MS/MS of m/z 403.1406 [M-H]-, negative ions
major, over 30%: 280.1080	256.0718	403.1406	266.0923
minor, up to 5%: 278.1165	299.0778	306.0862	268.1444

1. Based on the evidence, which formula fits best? C22H20N4O4
2. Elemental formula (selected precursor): C22H19N4O4-
3. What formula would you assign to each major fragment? 299.0778 C14H11N4O4-; 280.1080 C16H14N3O2-; 266.0923 C15H12N3O2-
4. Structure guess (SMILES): c1ccoc1CNC(=O)Cn1c(=O)n(CCc2ccccc2)c(=O)c2ncccc21
5. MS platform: Orbitrap ID-X
6. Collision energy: NCE 20%
